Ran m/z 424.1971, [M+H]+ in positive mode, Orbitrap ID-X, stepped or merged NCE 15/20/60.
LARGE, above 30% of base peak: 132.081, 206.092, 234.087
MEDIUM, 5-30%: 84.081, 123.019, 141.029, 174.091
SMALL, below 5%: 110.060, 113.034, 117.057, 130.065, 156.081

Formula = C22H25N5O4
Smiles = C1CCCN(C(=O)c2ccc(=O)[nH]n2)C1C(=O)NC1CCN(C(C)=O)c2ccccc21
